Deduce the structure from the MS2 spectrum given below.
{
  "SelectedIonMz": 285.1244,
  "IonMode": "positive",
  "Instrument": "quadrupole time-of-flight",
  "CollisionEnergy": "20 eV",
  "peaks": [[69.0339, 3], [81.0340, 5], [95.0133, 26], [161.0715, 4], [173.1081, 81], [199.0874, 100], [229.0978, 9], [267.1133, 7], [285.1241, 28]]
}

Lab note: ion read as [M+H]+, so M = 285.1244 - 1.0073 = 284.1171 Da.
Got 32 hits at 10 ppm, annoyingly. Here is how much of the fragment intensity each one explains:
C16H16N2O3 +3.6 ppm, 100%
C11H17ClN6O +6.6 ppm, 100%
C10H17N6O2P +7.3 ppm, 100%
Coverage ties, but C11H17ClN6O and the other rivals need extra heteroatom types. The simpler C16H16N2O3 is right (+3.6 ppm; RDBE 10).
Explaining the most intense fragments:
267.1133 C16H15N2O2+, loss of water (H2O)
229.0978 C13H13N2O2+, loss of C3H4O
199.0874 C12H11N2O+, loss of C4H6O2
173.1081 C11H13N2+, loss of C5H4O3
161.0715 C9H9N2O+, loss of C7H8O2
95.0133 C5H3O2+, loss of C11H14N2O
81.0340 C5H5O+, loss of C11H12N2O2
Give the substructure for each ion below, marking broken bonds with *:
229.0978 *CN(C(=O)c1ccco1)c1ccccc1N(*)C
95.0133 *C(=O)c1ccco1
What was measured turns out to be c12ccccc1N(C(=O)c1ccco1)CC(C)C(=O)N2C, i.e. C16H16N2O3.
No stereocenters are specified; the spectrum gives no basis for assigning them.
